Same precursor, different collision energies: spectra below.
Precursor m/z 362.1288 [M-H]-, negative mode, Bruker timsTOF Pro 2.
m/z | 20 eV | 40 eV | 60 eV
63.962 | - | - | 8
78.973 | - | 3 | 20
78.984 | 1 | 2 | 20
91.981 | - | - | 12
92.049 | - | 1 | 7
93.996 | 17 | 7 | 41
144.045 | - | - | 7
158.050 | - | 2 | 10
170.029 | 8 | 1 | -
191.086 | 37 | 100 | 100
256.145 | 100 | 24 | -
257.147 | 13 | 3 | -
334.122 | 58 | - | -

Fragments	191.086 C7H15N2O2S-; 93.996 CH4NO2S-; 91.981 CH2NO2S-; 78.984 CH3O2S-; 78.973 HNO2S-
Formula	C16H21N5O3S
Smiles	CS(=O)(=O)NCC1CCCN(C(=O)c2cn(-c3ccccc3)nn2)C1
Name	N-{[1-(1-phenyl-1H-1,2,3-triazole-4-carbonyl)piperidin-3-yl]methyl}methanesulfonamide
